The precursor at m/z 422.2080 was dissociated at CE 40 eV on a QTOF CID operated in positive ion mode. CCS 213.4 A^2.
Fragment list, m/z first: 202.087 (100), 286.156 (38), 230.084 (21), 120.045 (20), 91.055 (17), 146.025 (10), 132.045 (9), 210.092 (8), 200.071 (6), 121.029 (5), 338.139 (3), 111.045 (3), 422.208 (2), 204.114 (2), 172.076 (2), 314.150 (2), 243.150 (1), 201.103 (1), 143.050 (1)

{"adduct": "[M+H]+", "formula": "C24H27N3O4", "precursor_ion": "C24H28N3O4+", "fragments": "286.156 C16H20N3O2+, 230.084 C13H12NO3+, 202.087 C12H12NO2+, 120.045 C7H6NO+, 91.055 C7H7+", "smiles": "CC(C)c1noc(-c2ccc(NC(=O)C3(OCc4ccccc4)CCOCC3)cc2)n1"}
